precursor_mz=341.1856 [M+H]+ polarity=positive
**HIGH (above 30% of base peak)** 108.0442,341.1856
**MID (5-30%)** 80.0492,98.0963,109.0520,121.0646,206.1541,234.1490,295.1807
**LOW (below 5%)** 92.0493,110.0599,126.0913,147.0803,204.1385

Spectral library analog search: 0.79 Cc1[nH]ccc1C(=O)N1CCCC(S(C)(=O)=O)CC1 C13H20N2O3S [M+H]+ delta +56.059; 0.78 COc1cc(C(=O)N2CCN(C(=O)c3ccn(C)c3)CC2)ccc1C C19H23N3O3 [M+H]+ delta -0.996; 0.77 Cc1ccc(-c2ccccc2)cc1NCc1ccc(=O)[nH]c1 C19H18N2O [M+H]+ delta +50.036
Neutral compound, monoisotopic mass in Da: 340.1787
Formulas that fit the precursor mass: C20H24N2O3 (-1.1 ppm), C15H33ClN2S2 (+2.8 ppm), C14H30Cl2N4O (-3.9 ppm); 20 CHNOPSFCl formulas within 5 ppm
What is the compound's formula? C20H24N2O3
Any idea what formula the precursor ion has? C20H25N2O3+
SMILES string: COc1ccc(CC2CCN(C(=O)C(O)c3cccnc3)CC2)cc1
Instrument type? Orbitrap ID-X
Collision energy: stepped or merged NCE 20/45/60
